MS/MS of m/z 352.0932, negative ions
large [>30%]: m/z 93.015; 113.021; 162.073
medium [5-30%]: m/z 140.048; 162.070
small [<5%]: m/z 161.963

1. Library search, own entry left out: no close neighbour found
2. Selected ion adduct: [M-H]-
3. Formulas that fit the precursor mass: C16H17F2N3O2S (-1.4 ppm), C9H22Cl2FN5O4 (-8.0 ppm), C16H12FN7O2 (-9.0 ppm); 97 CHNOPSFCl formulas within 10 ppm
4. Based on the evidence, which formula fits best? C16H17F2N3O2S
5. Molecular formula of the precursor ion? C16H16F2N3O2S-
6. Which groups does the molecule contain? sulfonamide; benzene ring; pyridine; piperidine; aryl fluoride
7. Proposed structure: O=S(=O)(NC1CCN(c2ccccn2)CC1)c1c(F)cccc1F
8. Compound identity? 2,6-difluoro-N-[1-(pyridin-2-yl)piperidin-4-yl]benzene-1-sulfonamide
9. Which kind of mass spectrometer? Bruker timsTOF Pro 2
10. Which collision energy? 40 eV
11. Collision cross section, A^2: 180.4
